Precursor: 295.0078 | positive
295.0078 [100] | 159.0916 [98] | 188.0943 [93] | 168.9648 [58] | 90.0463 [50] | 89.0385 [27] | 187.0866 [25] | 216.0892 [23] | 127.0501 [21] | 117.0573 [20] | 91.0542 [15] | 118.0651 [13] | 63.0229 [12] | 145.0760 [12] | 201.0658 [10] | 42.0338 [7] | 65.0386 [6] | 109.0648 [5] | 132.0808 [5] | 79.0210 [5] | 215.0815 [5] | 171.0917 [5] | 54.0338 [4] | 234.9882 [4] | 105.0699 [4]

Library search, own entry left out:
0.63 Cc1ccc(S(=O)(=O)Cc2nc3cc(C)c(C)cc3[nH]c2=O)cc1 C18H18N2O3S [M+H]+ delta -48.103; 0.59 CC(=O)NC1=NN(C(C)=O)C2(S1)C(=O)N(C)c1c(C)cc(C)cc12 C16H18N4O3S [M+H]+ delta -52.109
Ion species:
[M+H]+
Neutral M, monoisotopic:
294.0004
What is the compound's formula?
C12H11BrN2O2
Determine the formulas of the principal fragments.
188.0943 C11H12N2O+; 168.9648 C7H6Br+; 159.0916 C10H11N2+
Which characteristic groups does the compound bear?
benzene ring, aryl bromide
What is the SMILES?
Cc1cc(Oc2nccn(C)c2=O)ccc1Br
Instrument:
Orbitrap ID-X, MSn scans merged into one pseudo-MS2
CE:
merged NCE 20/40/45/60
